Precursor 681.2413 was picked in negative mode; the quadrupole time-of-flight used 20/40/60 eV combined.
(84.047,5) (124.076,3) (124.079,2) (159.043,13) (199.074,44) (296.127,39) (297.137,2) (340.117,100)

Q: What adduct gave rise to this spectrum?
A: [2M-H]-
Q: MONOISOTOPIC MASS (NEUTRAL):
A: 341.1239
Q: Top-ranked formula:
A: C17H18F3NO3
Q: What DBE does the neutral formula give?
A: 8
Q: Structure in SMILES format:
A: O=C(O)C1(C(=O)N2CCCC(c3cccc(C(F)(F)F)c3)C2)CC1
Q: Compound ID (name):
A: 1-{3-[3-(trifluoromethyl)phenyl]piperidine-1-carbonyl}cyclopropane-1-carboxylic acid
